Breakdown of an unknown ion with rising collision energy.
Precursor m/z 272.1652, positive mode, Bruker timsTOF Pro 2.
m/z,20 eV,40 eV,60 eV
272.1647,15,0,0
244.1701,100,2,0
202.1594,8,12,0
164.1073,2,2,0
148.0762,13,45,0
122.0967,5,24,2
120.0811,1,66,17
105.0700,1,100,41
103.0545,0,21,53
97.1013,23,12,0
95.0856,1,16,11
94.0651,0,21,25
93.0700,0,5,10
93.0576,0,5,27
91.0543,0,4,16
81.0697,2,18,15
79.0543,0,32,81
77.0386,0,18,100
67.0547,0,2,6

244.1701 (C16H22NO+) is most intense at low collision energy but is overtaken by 77.0386 (C6H5+) at high collision energy.
Which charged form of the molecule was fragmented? [M+H-H2O]+. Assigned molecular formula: C17H23NO3. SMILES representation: C1CCCCC1(CC(=O)Nc1cccc(CC)c1)C(=O)O. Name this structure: 1-{[(3-ethylphenyl)carbamoyl]methyl}cyclohexane-1-carboxylic acid.
